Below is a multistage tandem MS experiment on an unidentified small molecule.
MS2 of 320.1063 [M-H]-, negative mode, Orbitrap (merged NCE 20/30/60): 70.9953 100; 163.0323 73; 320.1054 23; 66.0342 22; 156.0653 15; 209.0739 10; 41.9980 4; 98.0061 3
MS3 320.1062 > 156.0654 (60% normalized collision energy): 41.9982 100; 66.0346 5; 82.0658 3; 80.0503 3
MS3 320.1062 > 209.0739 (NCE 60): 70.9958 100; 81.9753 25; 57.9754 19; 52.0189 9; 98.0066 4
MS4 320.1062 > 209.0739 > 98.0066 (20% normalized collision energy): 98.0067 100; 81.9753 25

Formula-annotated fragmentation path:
C15H18N3O3S- -(C5H5NO2)-> C10H13N2OS- -(C6H9NO)-> C4H4NS-
{"formula": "C15H19N3O3S", "smiles": "CCC(C)C(NC(=O)c1sc(-n2cccc2)nc1C)C(=O)O", "name": "EiM08-09946"}
